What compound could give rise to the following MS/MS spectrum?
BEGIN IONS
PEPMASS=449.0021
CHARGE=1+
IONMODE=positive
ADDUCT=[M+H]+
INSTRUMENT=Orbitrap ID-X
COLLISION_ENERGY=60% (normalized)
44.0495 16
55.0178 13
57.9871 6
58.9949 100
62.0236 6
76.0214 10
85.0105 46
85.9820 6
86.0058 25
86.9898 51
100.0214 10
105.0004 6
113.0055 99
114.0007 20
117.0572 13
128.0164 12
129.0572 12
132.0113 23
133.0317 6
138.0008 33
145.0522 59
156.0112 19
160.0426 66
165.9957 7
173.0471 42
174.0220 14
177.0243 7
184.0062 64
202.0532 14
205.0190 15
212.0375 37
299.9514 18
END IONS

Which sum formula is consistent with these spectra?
C15H17IN2O4S
Which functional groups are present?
ester, imide, primary amine, thioether, benzene ring
Putative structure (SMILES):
CCOC(=O)C(N)CSC1CC(=O)N(c2ccc(I)cc2)C1=O
